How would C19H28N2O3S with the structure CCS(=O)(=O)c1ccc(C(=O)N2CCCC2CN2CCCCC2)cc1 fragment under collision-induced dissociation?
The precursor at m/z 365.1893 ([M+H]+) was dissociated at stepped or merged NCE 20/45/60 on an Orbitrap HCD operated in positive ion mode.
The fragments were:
strong (>30%): 280.101 [C14H18NO3S+] 365.189 [C19H29N2O3S+] 187.099 [C12H13NO+] 121.028 197.027 [C9H9O3S+]
medium (5-30%): 252.069 [C12H14NO3S+] 219.089
weak (<5%): 168.996 [C7H5O3S+] 190.030
